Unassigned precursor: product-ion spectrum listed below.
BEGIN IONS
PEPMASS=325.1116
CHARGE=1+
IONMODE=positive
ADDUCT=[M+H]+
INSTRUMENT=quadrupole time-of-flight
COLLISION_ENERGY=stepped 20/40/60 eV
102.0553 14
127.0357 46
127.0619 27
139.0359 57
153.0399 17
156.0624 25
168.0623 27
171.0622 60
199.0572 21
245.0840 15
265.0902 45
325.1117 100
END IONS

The [M+H]+ assignment implies a neutral mass of 325.1116 - 1.0073 = 324.1043 Da.
62 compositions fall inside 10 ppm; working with C14H14F2N4O3 (+2.9 ppm; RDBE 9).
Main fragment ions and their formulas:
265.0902 C12H11F2N4O+, loss of C2H4O2
199.0572 C10H9F2O2+, loss of C4H6N4O
171.0622 C9H9F2O+, loss of C5H6N4O2
168.0623 C9H8F2N+, loss of C5H7N3O3
156.0624 C8H8F2N+, loss of C6H7N3O3
139.0359 C8H5F2+, loss of C6H10N4O3
127.0619 C4H7N4O+, loss of C10H8F2O2
Spectrum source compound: COC(=O)C(C)(NC(=O)Cn1cncn1)c1cc(F)ccc1F, C14H14F2N4O3.
